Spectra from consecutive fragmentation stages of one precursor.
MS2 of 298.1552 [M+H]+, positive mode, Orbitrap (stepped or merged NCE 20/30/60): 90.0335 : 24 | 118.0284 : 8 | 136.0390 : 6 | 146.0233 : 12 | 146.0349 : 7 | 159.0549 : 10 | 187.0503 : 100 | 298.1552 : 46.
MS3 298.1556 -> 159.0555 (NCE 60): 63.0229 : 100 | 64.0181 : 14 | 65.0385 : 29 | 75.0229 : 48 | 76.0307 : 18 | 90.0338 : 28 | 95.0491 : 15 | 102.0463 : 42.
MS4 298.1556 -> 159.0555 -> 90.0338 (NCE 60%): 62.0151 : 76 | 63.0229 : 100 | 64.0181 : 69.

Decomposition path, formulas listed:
C17H20N3O2+ -(C8H13NO)-> C9H7N2O+ -(C3H3NO)-> C6H4N+
- MolecularFormula: C17H19N3O2
- SMILES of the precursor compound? Cc1nnc(-c2ccc(C(=O)N3CCC(C4CC4)C3)cc2)o1
